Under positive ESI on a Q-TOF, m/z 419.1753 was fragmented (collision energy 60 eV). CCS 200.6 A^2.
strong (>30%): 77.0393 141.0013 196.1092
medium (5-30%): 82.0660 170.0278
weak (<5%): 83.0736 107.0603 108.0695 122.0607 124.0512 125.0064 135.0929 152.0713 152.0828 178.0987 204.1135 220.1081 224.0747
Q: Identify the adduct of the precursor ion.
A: [M+H]+
Q: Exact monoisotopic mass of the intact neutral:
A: 418.1675
Q: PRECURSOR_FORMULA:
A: C20H27N4O4S+
Q: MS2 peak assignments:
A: 224.0747 C11H14NO2S+; 220.1081 C11H14N3O2+; 196.1092 C9H14N3O2+; 170.0278 C7H8NO2S+; 141.0013 C6H5O2S+; 124.0512 C5H6N3O+; 82.0660 C5H8N+; 77.0393 C6H5+
Q: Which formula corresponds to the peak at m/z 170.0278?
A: C7H8NO2S+
Q: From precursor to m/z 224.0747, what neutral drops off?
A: C9H13N3O2
Q: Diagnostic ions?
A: 77.0393 = phenyl
Q: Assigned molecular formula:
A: C20H26N4O4S
Q: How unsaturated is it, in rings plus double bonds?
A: 10
Q: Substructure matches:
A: alcohol; sulfonamide; benzene ring; piperidine
Q: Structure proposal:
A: c1(=O)cc(N2CCC(O)CC2)cnn1C1CCCN(S(=O)(=O)c2ccccc2)C1
